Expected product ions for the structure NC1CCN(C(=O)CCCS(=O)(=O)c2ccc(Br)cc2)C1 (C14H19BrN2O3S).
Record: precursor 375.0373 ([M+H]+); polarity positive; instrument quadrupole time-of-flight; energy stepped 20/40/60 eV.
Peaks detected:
375.038 [100]
154.949 [29]
260.958 [21]
218.911 [14]
155.118 [11]
87.093 [9]
202.916 [5]
288.953 [5]
Ion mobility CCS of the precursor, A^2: 178.6
